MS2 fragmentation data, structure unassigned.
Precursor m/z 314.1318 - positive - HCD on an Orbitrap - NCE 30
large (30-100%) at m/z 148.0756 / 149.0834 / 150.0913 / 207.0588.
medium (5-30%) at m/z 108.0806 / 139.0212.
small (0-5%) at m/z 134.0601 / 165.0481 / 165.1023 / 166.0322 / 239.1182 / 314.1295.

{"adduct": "[M+H]+", "precursor_ion": "C17H20N3OS+", "fragments": "207.0588 C10H11N2OS+; 165.1023 C9H13N2O+; 165.0481 C8H9N2S+; 150.0913 C9H12NO+; 149.0834 C9H11NO+; 148.0756 C9H10NO+; 134.0601 C8H8NO+; 108.0806 C7H10N+", "formula": "C17H19N3OS", "groups": "methoxy; aniline nitrogen; benzene ring", "smiles": "COc1ccc(C(C)=NNC(=S)Nc2cccc(C)c2)cc1", "name": "(2E)-2-[1-(4-methoxyphenyl)ethylidene]-N-(3-methylphenyl)hydrazinecarbothioamide"}
